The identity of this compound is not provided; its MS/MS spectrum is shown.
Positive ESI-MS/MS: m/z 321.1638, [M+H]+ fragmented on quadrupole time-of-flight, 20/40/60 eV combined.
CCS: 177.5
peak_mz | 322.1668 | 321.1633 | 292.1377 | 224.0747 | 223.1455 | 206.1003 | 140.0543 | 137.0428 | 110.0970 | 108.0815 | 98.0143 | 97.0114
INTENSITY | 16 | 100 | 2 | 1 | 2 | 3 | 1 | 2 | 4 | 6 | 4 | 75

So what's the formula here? C17H24N2O2S
Canonical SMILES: C=CCOCC(=O)N(Cc1ccsc1)C1CC12CCNCC2
